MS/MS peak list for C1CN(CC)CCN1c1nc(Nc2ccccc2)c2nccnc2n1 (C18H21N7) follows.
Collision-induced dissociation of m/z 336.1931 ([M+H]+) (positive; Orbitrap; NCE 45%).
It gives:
265.119|100
291.135|16
98.096|10
56.049|2
